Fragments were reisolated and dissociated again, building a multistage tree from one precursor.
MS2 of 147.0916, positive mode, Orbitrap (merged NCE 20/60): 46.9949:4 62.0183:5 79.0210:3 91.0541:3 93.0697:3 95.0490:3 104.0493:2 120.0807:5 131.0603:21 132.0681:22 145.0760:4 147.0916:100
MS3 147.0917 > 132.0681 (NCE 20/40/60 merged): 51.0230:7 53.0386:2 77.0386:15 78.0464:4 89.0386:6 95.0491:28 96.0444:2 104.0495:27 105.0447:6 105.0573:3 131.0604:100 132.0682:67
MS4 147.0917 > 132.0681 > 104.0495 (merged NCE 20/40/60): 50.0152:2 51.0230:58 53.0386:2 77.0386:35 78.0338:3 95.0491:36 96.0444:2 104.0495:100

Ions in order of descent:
C9H11N2+ -(CH3)-> C8H8N2+ -(CH2N)-> C7H6N+
What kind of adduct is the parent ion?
[M+H]+
State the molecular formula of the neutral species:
C9H10N2
Canonical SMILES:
Cc1cc2nc[nH]c2cc1C
Molecule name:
5,6-Dimethylbenzimidazole
